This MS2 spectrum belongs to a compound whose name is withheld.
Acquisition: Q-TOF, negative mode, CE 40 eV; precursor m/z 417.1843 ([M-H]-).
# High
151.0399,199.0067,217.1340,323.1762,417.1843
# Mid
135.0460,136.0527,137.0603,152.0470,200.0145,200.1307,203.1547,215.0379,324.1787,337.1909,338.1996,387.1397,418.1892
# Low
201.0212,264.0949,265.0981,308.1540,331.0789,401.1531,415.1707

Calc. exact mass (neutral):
418.1926
Major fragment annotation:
387.1397 C20H23N2O4S-, 215.0379 C9H11O4S-, 203.1547 C13H19N2-, 199.0067 C8H7O4S-, 136.0527 C8H8O2-
The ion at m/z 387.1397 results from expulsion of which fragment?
C2H6
Deduce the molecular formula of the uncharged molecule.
C22H30N2O4S
Calculate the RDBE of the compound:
9
What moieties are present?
methoxy; tertiary amine; aniline nitrogen; sulfonamide; benzene ring
What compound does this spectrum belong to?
4,5-dimethoxy-2-methyl-N-[2-(3-methylbutyl)-2,3-dihydro-1H-isoindol-4-yl]benzene-1-sulfonamide
Write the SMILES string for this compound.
COc1cc(C)c(S(=O)(=O)Nc2cccc3c2CN(CCC(C)C)C3)cc1OC
